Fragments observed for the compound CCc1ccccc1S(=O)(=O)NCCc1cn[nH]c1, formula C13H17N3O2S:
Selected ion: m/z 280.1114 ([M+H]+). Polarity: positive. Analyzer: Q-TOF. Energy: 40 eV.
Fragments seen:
68.0503 8
69.0452 4 C3H5N2+
77.0392 24 C6H5+
79.0547 34 C6H7+
82.0532 3 C4H6N2+
95.0609 100 C5H7N2+
103.0547 29 C8H7+
105.0703 90 C8H9+
110.0717 2 C5H8N3+
Collision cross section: 168.9
